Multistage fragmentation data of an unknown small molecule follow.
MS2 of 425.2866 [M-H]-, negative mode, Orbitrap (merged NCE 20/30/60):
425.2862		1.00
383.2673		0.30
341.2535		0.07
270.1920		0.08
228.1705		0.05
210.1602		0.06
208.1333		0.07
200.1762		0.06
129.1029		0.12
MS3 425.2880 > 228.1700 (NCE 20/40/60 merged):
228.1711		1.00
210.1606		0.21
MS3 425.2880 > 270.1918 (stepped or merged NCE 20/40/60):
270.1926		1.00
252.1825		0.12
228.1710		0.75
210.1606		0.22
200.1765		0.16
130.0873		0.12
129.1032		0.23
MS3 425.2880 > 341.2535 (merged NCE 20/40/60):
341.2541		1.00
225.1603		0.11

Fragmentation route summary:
C20H37N6O4- -(C8H13NO2)-> C12H24N5O2-
{"formula": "C20H38N6O4", "name": "Leupeptin", "smiles": "CC(=O)NC(CC(C)C)C(=O)NC(CC(C)C)C(=O)NC(C=O)CCCN=C(N)N"}
